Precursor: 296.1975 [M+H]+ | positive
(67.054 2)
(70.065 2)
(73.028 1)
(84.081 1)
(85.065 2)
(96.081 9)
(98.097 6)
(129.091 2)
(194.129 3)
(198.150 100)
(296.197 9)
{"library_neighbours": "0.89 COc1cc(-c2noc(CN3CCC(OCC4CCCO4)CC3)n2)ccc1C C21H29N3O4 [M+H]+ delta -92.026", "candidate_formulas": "C8H25N9OS (-0.2 ppm), C15H25N3O3 (+2.1 ppm), C13H27F2N3S (+2.9 ppm); 13 CHNOPSFCl formulas within 10 ppm", "formula": "C15H25N3O3", "fragments": "198.150 C11H20NO2+; 98.097 C6H12N+; 96.081 C6H10N+", "groups": "tertiary amine, pyrrolidine", "smiles": "CCc1nc(C2CCCN2CCOCC2CCCO2)no1", "name": "5-ethyl-3-(1-{2-[(oxolan-2-yl)methoxy]ethyl}pyrrolidin-2-yl)-1,2,4-oxadiazole", "instrument": "Bruker timsTOF Pro 2", "collision_energy": "stepped 20/40/60 eV", "ccs": "164.0"}
